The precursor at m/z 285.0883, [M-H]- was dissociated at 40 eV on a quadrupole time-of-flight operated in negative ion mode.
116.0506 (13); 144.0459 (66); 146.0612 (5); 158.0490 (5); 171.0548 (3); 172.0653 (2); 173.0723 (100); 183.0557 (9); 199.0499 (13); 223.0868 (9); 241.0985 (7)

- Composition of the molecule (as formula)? C15H14N2O4
- Write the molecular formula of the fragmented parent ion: C15H13N2O4-
- Anyone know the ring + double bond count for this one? 10
- Compound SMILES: O=C(O)C1(C(=O)NCc2cc(=O)[nH]c3ccccc23)CC1
